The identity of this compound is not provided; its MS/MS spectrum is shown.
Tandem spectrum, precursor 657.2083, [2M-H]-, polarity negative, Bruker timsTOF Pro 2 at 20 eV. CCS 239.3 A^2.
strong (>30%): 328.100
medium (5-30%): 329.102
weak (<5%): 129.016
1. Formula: C15H17F2NO5
2. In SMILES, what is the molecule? O=C(O)C1COCCN1C(=O)CCCOc1ccc(F)cc1F
